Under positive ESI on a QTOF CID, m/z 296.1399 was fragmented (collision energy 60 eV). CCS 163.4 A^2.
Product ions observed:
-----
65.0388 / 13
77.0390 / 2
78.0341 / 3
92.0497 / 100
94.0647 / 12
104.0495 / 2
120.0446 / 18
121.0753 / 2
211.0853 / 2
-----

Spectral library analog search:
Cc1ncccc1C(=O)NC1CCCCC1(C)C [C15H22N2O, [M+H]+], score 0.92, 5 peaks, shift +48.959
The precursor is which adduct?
[M+H]+
Formulas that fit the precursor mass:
C12H20F3N3S (-1.3 ppm), C17H17N3O2 (+1.9 ppm), C14H18FN3O3 (-2.0 ppm), C9H18F5N3O2 (+2.4 ppm); 23 CHNOPSFCl formulas within 10 ppm
Q: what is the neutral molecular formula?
C17H17N3O2
Fragment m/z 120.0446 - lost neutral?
C10H12N2O
List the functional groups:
amide; lactam; benzene ring; pyridine
Resolved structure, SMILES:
N(C(=O)c1ccc(C)nc1)c1ccc(N2CCCC2=O)cc1
